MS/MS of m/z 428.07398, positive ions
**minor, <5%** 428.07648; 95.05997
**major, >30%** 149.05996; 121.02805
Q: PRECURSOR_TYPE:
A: [M+H]+
Q: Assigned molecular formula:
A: C20H17N3O4S2
Q: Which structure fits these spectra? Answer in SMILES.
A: CCOc1ccc(-c2nc(-c3ccc(NS(=O)(=O)c4cccs4)cc3)no2)cc1
Q: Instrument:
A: Orbitrap ID-X
Q: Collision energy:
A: merged NCE 15/20/60
